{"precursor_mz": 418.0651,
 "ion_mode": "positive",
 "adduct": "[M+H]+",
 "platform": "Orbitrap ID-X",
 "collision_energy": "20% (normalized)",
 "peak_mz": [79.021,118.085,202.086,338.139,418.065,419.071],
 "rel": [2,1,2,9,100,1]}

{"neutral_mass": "417.0576", "formula": "C20H20BrNO4", "class": "Benzylisoquinolines", "smiles": "COc1cc(Br)c(Cc2nccc3cc(OC)c(OC)cc23)cc1OC", "name": "1-(2-bromo-4,5-dimethoxybenzyl)-6,7-dimethoxyisoquinoline"}
